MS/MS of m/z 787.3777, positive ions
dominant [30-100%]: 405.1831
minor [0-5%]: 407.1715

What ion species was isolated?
[2M+Na]+
Anyone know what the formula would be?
C19H30N2O4S
MS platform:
Bruker timsTOF Pro 2
Energy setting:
40 eV
Collision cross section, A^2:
280.7
